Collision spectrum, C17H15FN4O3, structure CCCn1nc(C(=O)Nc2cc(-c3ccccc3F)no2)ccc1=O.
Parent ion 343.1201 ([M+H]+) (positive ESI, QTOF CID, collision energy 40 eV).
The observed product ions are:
strong (>30%): 95.0131 123.0195 134.0409 [C8H5FN+] 165.0666 180.0412
medium (5-30%): 79.0548 [C6H7+] 109.0432 [C7H6F+] 122.0359 124.0522 140.0464 162.0358 [C9H5FNO+] 164.0822 [C8H10N3O+] 166.0260 222.0876 258.0675
weak (<5%): 89.0388
Ion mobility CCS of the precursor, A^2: 183.6
